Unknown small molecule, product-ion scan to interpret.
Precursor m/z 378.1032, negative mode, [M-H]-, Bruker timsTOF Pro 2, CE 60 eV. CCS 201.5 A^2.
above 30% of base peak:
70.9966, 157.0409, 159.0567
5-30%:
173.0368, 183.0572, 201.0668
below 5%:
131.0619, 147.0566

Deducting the [M-H]- adduct from the precursor gives 378.1032 + 1.0073 = 379.1105 Da.
formula_candidates=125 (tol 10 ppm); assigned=C19H17N5O2S; error=+0.5 ppm; rdbe=14
Fragment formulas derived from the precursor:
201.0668 C11H9N2O2-, loss of C8H7N3S
183.0572 C11H7N2O-, loss of C8H9N3OS
173.0368 C9H5N2O2-, loss of C10H11N3S
159.0567 C9H7N2O-, loss of C10H9N3OS
157.0409 C9H5N2O-, loss of C10H11N3OS
Taken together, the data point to Cc1nc(-c2ncccn2)sc1C(=O)Nc1ccc2c(c1)CCCC(=O)N2 (C19H17N5O2S).
